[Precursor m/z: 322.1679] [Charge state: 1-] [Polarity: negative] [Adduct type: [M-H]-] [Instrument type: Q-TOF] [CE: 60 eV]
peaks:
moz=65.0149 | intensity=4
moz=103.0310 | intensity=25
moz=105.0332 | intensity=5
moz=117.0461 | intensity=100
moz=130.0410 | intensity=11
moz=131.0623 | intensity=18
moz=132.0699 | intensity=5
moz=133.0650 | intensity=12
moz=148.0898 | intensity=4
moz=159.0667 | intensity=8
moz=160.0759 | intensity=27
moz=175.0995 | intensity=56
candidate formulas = C18H21N5O (+1.8 ppm), C14H26FNO6 (+2.4 ppm), C13H21F4N5 (+5.8 ppm), C14H27ClFN3O2 (-7.4 ppm), C15H25N5OS (-8.7 ppm); 22 CHNOPSFCl formulas within 10 ppm
formula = C18H21N5O
precursor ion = C18H20N5O-
fragments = 175.0995 C9H11N4-, 159.0667 C8H7N4-, 148.0898 C8H10N3-, 133.0650 C9H9O-, 132.0699 C8H8N2-, 131.0623 C8H7N2-, 130.0410 C7H4N3-, 117.0461 C7H5N2-
smiles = c1ccccc1C(=O)NCCNc1nnc(CC)c(CC)c1C#N
